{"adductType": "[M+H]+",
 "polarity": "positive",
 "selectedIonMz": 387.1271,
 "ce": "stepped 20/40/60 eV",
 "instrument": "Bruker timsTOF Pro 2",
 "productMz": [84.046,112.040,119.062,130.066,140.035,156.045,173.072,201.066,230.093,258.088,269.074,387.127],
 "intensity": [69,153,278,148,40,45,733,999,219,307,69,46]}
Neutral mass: 386.1190
Write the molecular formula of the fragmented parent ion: C19H17F2N4O3+
Fragmentation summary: 258.088 C13H12N3O3+; 230.093 C12H12N3O2+; 201.066 C11H9N2O2+; 84.046 C4H6NO+
Propose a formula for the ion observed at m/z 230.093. C12H12N3O2+
How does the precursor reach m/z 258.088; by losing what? C6H5F2N
Neutral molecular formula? C19H16F2N4O3
How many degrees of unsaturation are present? 13
Notes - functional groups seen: amide, benzene ring, aryl fluoride
Elucidated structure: c1cccc(-c2noc(CCC(=O)NCC(=O)Nc3ccc(F)c(F)c3)n2)c1
